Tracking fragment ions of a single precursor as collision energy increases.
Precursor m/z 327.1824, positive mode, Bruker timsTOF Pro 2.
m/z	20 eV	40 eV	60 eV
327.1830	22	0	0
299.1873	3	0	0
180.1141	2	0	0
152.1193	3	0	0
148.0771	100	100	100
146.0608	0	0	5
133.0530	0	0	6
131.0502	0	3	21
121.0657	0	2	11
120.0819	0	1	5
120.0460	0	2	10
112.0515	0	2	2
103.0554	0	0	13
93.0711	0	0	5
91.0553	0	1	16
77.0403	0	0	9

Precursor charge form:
[M+H]+
What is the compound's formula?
C18H22N4O2
Chemical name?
N-(1-cyclopentyl-1H-pyrazol-4-yl)-2,3,4,5-tetrahydro-1,4-benzoxazepine-5-carboxamide
Any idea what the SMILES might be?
O=C(Nc1cnn(C2CCCC2)c1)C1NCCOc2ccccc21
